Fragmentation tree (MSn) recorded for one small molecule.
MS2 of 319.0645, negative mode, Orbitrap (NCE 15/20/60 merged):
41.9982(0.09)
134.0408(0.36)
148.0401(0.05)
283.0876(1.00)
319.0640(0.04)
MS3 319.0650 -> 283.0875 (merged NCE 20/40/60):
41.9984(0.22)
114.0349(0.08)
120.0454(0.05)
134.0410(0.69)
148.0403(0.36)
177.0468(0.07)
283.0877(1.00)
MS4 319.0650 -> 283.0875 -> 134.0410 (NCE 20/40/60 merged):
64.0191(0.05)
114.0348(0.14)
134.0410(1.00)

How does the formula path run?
C16H13ClFN2O2- -(ClH)-> C16H12FN2O2- -(C8H7NO2)-> C8H5FN-
1. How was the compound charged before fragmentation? [M+Cl]-
2. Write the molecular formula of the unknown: C16H13FN2O2
3. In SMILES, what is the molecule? c1c(F)ccc2[nH]c(C(=O)NCc3cccc(O)c3)cc12
